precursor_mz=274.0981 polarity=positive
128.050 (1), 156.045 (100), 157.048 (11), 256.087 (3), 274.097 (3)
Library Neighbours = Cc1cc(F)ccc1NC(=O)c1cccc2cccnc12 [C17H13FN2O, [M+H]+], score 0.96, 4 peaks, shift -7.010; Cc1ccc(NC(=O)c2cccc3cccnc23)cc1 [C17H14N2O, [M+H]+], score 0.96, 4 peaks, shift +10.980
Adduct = [M+H]+
Candidate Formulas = C17H11N3O (+2.2 ppm), C9H15N5O3S (+4.6 ppm), C11H13F2N3O3 (-6.1 ppm); 26 CHNOPSFCl formulas within 10 ppm
Formula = C17H11N3O
Rdbe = 14
Name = N-(3-cyanophenyl)quinoline-8-carboxamide
Smiles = c1ccc(C(=O)Nc2cccc(C#N)c2)c2ncccc12
Instrument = Bruker timsTOF Pro 2
Collision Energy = 20 eV
Ccs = 167.9
